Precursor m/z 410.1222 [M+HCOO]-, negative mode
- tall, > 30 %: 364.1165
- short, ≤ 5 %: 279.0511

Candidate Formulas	C19H18F3NO3 (+0.3 ppm), C11H20ClF4N5O2 (-0.5 ppm), C9H25ClN5O6P (+2.5 ppm), C12H15F4N7O2 (+4.6 ppm), C9H19F4N7O2S (-4.7 ppm); 50 CHNOPSFCl formulas within 5 ppm
Formula	C19H18F3NO3
Precursor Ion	C20H19F3NO5-
Fragments	364.1165 C19H17F3NO3-; 279.0511 C14H8F3NO2-
Smiles	C1(COc2ccc(NC(=O)c3cccc(C(F)(F)F)c3)cc2)CCCO1
Instrument	Orbitrap ID-X
Collision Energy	NCE 20%
